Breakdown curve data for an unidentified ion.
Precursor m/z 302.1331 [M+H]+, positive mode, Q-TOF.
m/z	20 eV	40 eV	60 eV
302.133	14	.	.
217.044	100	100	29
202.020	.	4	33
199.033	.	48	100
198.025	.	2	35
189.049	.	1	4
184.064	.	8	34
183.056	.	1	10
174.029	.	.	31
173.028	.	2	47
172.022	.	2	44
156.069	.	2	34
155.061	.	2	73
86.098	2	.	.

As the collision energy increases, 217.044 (C11H9N2OS+) gives way to 199.033 (C11H7N2S+) as the dominant ion.
Question: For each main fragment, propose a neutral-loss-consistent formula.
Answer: 217.044 C11H9N2OS+; 202.020 C10H6N2OS+; 199.033 C11H7N2S+; 198.025 C11H6N2S+; 173.028 C10H7NS+; 172.022 C10H6NS+
Question: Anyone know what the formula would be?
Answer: C16H19N3OS
Question: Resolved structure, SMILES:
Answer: CCN(C(=O)Nc1cccnc1-c1ccc(C)s1)C1CC1
